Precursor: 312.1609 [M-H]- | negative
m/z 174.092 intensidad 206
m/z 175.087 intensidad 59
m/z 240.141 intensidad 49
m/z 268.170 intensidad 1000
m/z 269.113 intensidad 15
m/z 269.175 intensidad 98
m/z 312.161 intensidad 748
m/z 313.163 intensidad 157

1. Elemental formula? C19H23NO3
2. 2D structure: C1(C(=O)O)CN(C(=O)c2ccc(C3CCC3)cc2)CC1C1CC1
3. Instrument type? Bruker timsTOF Pro 2
4. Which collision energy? 20 eV
5. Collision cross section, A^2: 199.6
